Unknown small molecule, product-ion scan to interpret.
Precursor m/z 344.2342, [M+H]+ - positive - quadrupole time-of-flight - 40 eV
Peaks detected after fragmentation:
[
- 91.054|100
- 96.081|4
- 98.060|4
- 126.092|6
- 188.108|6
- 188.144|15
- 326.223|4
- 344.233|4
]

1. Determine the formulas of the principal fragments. 188.144 C13H18N+, 188.108 C12H14NO+, 91.054 C7H7+
2. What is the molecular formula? C20H29N3O2
3. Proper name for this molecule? (2R)-N-{[(2R)-1-benzylpiperidin-2-yl]methyl}-N-methyl-6-oxopiperidine-2-carboxamide
4. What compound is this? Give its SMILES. c1(CN2CCCCC2CN(C)C(=O)C2CCCC(=O)N2)ccccc1
